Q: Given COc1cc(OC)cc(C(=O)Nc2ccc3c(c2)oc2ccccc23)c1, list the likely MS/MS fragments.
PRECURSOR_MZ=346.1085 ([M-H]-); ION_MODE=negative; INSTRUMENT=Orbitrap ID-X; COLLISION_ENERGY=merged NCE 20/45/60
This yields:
**Intense** 346.1082, 122.0367
**Moderate** 95.0132, 331.0848
**Faint** 138.0315, 41.9980, 330.0766, 123.0082
